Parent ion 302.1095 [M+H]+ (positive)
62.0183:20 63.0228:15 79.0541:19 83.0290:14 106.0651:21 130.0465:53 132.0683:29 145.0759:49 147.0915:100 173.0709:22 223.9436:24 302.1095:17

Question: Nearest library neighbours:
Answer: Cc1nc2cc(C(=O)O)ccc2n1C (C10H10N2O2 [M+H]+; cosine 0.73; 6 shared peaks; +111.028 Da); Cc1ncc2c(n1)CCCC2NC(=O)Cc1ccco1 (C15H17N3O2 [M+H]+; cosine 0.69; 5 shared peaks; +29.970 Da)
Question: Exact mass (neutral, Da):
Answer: 301.1027
Question: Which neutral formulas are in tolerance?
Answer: C16H13F2N3O (-1.5 ppm), C10H23NO5S2 (+1.5 ppm), C12H25Cl2NOS (-3.9 ppm); 21 CHNOPSFCl formulas within 5 ppm
Question: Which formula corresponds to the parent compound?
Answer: C16H13F2N3O
Question: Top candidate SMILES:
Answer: Cn1cc(NC(=O)Nc2ccc(F)c(F)c2)c2ccccc21
Question: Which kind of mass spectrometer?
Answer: Orbitrap ID-X, MSn scans merged into one pseudo-MS2
Question: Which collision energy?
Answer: stepped or merged NCE 20/30/40/60
